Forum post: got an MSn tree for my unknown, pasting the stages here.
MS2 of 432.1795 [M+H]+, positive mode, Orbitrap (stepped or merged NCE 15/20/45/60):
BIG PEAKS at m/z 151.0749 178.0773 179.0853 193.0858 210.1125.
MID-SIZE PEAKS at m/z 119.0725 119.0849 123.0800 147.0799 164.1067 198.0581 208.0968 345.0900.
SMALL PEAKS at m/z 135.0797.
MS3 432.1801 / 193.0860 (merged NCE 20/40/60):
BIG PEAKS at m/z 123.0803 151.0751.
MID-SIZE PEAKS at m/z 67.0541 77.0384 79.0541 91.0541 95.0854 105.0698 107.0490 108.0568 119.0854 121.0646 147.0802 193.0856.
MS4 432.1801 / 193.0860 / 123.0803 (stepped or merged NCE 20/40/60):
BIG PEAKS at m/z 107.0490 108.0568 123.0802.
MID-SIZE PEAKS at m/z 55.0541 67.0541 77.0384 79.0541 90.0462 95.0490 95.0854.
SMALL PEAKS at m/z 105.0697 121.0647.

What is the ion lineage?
C26H26NO5+, minus C15H13NO2 gives C11H13O3+, minus C3H2O2 gives C8H11O+
{"formula": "C26H25NO5", "smiles": "Cc1cc(O)cc(C)c1CC(NC(=O)OCC1c2ccccc2-c2ccccc21)C(=O)O", "name": "Fmoc-D-2,6-Dimethyltyrosine"}
